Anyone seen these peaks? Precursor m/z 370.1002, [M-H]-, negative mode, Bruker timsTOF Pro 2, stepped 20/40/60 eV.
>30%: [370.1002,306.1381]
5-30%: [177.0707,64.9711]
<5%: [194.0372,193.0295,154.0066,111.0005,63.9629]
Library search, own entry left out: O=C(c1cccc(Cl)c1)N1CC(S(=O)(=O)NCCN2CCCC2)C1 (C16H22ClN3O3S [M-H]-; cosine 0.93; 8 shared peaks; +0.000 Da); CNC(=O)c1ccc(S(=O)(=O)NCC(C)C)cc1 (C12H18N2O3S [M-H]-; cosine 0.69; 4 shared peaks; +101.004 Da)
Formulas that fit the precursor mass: C16H22ClN3O3S (+1.2 ppm), C14H24ClF2N3S2 (+1.8 ppm), C19H15F2N3O3 (-1.8 ppm), C13H22FNO8S (+6.6 ppm); 119 CHNOPSFCl formulas within 10 ppm
Which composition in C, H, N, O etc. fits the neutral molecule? C16H22ClN3O3S
Assigned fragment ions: 154.0066 C7H5ClNO-; 111.0005 C6H4Cl-; 64.9711 HO2S-; 63.9629 O2S-
Can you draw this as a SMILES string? CN1CCC(NS(=O)(=O)C2CN(C(=O)c3cccc(Cl)c3)C2)CC1
